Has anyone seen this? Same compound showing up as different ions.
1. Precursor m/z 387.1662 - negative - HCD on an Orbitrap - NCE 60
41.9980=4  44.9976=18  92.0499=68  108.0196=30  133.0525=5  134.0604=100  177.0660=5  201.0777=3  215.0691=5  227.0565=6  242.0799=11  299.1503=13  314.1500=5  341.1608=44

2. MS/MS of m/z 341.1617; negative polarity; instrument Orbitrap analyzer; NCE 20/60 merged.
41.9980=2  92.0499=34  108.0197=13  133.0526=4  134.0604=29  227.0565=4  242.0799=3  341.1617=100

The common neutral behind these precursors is 342.1680 from 387.1662 as [M+HCOO]-, 342.1690 from 341.1617 as [M-H]-.
Which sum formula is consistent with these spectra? C18H22N4O3
Peak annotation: from the [M+HCOO]- precursor, 341.1608 C18H21N4O3-, 299.1503 C16H19N4O2-, 134.0604 C8H8NO-, 108.0196 C4H2N3O-, 92.0499 C6H6N-
Structure, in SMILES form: CC(=O)Nc1ccc(C(=O)Nc2cnn(CC3CCOCC3)c2)cc1
